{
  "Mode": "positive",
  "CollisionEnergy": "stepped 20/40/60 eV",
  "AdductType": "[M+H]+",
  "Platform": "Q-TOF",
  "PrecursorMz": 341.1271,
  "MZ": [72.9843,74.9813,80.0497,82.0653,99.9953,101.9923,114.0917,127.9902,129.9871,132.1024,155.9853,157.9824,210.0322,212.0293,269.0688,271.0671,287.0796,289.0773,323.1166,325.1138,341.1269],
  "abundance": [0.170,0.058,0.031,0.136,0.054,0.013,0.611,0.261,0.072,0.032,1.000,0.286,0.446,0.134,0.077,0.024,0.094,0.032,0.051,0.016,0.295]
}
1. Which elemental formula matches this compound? C16H21ClN2O4
2. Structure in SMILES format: COC1CC(CO)N(C(=O)c2cnc(OCC3CC3)c(Cl)c2)C1
3. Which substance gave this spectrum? [(2S,4S)-1-[5-chloro-6-(cyclopropylmethoxy)pyridine-3-carbonyl]-4-methoxypyrrolidin-2-yl]methanol
